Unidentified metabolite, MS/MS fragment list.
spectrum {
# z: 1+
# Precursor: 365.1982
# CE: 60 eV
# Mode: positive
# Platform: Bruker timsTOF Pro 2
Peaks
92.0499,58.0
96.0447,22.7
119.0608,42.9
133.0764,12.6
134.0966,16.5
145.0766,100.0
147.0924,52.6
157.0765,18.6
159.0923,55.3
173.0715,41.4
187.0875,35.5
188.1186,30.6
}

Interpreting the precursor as [M+H]+ gives M = 365.1982 - 1.0073, i.e. 364.1909 Da.
47 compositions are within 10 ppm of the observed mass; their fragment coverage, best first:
C18H25FN4O3 -0.4 ppm, 100%
C21H24N4O2 +2.7 ppm, 100%
C18H28N4O2S -6.5 ppm, 100%
C14H21FN10O +7.0 ppm, 100%
Rather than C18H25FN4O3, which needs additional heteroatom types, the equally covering C21H24N4O2 is selected (+2.7 ppm, RDBE 12).
Can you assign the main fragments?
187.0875 C11H11N2O+, loss of C10H14N2O
173.0715 C10H9N2O+, loss of C11H16N2O
159.0923 C10H11N2+, loss of C11H14N2O2
147.0924 C9H11N2+, loss of C12H14N2O2
145.0766 C9H9N2+, loss of C12H16N2O2
119.0608 C7H7N2+, loss of C14H18N2O2
92.0499 C6H6N+, loss of C15H19N3O2
Which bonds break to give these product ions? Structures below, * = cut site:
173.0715 *Cc1cc(=O)n2cc(C)ccc2n1
92.0499 *Nc1ccccc1*
Thus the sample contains N-(2-ethylphenyl)-2-[methyl({7-methyl-4-oxo-4H-pyrido[1,2-a]pyrimidin-2-yl}methyl)amino]acetamide (C21H24N4O2), drawn as CCc1ccccc1NC(=O)CN(C)Cc1cc(=O)n2cc(C)ccc2n1.
